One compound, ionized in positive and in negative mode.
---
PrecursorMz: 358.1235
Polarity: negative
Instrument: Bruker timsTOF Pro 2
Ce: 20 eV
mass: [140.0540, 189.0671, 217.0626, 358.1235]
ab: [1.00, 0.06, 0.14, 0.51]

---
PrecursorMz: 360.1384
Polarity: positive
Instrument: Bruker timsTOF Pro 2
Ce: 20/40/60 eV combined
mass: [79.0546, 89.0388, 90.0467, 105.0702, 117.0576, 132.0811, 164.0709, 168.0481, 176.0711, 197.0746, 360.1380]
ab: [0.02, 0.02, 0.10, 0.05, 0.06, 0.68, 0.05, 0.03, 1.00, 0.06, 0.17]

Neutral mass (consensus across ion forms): 359.1308 from 358.1235 as [M-H]-, 359.1311 from 360.1384 as [M+H]+
formula	C18H21N3O3S
fragments	from the [M+H]+ precursor, 197.0746 C9H13N2OS+; 176.0711 C10H10NO2+; 132.0811 C9H10N+; 117.0576 C8H7N+; 90.0467 C7H6+
smiles	CC(C)(C)c1ncc(C(=O)NCc2ccc(N3CCOC3=O)cc2)s1
